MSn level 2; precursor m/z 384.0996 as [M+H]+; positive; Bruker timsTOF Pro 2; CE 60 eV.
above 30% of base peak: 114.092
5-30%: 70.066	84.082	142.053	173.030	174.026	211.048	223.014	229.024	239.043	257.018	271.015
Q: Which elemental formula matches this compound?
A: C17H16F3N3O2S
Q: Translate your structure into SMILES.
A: N#Cc1c(C(F)(F)F)cc(-c2ccco2)nc1SCCN1CCOCC1
